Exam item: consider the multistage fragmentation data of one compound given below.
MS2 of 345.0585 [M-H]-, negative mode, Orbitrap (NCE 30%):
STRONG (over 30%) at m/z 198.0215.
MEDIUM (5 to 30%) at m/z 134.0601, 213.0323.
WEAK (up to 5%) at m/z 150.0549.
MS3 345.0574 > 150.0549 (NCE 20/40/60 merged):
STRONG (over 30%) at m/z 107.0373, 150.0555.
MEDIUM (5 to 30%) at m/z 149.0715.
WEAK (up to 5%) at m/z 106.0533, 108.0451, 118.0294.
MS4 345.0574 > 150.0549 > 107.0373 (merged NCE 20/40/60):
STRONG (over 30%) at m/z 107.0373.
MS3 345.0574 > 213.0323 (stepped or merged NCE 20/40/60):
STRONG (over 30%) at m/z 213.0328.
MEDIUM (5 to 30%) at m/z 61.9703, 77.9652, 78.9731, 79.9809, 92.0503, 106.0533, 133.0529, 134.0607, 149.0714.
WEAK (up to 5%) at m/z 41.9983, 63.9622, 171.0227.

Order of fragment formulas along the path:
C13H17N2O5S2- -(C5H8O2S)-> C8H9N2O3S-
Question: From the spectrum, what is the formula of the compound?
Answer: C13H18N2O5S2
Question: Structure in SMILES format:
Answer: CSCCC(NS(=O)(=O)c1ccc(NC(C)=O)cc1)C(=O)O
